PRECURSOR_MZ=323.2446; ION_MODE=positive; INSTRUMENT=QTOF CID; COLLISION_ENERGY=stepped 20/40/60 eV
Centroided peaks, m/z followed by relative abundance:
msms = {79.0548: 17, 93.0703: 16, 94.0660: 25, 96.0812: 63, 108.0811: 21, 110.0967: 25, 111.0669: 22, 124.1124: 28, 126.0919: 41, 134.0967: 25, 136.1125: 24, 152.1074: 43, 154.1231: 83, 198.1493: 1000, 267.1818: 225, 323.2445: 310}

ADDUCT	[M+H]+
FORMULA	C17H30N4O2
SMILES	CCOC1CC(O)C12CCN(Cc1ncnn1C(C)(C)C)CC2
NAME	7-[(1-tert-butyl-1H-1,2,4-triazol-5-yl)methyl]-3-ethoxy-7-azaspiro[3.5]nonan-1-ol
